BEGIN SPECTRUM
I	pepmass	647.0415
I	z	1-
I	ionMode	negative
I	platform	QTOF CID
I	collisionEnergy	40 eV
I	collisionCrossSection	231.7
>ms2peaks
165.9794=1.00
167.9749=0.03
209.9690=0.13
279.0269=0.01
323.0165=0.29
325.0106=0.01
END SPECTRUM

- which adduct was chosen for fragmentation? [2M-H]-
- Mass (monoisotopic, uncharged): 324.0238
- Give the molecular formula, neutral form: C13H12N2O4S2
- Interpreted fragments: 323.0165 C13H11N2O4S2-; 167.9749 C6H2NO3S-; 165.9794 C7H4NS2-
- Canonical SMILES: n1cc(C(=O)N2CCOCC2C(=O)O)sc1-c1cccs1
